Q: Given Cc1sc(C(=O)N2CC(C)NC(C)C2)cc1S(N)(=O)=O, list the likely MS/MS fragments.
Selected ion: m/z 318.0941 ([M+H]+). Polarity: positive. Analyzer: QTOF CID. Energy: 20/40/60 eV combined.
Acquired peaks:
1) (68.9802 2)
2) (94.9957 46)
3) (122.9906 5)
4) (138.9854 3)
5) (157.9500 5)
6) (158.9575 7)
7) (186.9528 38)
8) (203.9794 100)
9) (261.0373 26)
10) (301.0686 12)
11) (318.0954 70)
